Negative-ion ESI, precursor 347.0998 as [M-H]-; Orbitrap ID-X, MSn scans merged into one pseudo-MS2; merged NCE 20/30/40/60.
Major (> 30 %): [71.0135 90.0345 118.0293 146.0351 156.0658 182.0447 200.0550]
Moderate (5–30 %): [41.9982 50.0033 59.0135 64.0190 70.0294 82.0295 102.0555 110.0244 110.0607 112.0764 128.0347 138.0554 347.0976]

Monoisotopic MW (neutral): 348.1070
Formula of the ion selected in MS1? C15H15N4O6-
What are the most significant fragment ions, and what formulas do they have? 138.0554 C7H8NO2-; 128.0347 C5H6NO3-; 118.0293 C7H4NO-; 112.0764 C6H10NO-; 110.0244 C5H4NO2-; 71.0135 C3H3O2-; 50.0033 C3N-; 41.9982 CNO-
Assign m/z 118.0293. C7H4NO-
Single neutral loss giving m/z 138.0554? C8H7N3O4
Which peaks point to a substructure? 41.9982 = cyanate
Molecular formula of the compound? C15H16N4O6
Functional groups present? carboxylic acid; amide; benzene ring
Connectivity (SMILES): C(CC(=O)NC(CCC(=O)O)C(=O)O)n1nnc2ccccc2c1=O
